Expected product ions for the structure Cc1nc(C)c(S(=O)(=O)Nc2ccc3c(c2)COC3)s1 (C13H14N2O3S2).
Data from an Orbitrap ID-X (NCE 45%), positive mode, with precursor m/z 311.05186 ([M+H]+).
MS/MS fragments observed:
42.03366 (124), 58.99469 (114), 72.00246 (231), 73.01028 (94), 106.06479 (219, C7H8N+), 107.07261 (277, C7H9N+), 113.02903 (999, C5H7NS+), 114.03686 (685, C5H8NS+), 129.02396 (80, C5H7NOS+), 134.05975 (615, C8H8NO+), 135.06764 (88, C8H9NO+), 177.99907 (160, C5H8NO2S2+)
